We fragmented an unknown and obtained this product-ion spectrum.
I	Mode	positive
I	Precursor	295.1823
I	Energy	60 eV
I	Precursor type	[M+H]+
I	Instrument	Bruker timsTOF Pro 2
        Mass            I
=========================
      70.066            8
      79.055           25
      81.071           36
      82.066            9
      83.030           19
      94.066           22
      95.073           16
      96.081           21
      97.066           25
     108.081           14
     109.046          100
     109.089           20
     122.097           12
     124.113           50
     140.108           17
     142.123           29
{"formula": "C16H23FN2O2", "smiles": "CC(O)C1CCN(CC(=O)NCc2ccc(F)cc2)CC1"}
